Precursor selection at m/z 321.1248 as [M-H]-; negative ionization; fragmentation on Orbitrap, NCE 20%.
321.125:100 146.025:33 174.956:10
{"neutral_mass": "322.1317", "candidate_formulas": "C19H18N2O3 (+1.0 ppm), C11H19F5N2O3 (+1.5 ppm), C16H22ClF3O (+2.9 ppm), C8H21ClF2N6O3 (-3.4 ppm); 24 CHNOPSFCl formulas within 5 ppm", "formula": "C19H18N2O3", "groups": "amide, imide, benzene ring", "smiles": "CC(C)(C)c1ccc(C(=O)NN2C(=O)c3ccccc3C2=O)cc1", "name": "4-tert-butyl-N-(1,3-dioxo-1,3-dihydro-2H-isoindol-2-yl)benzamide"}
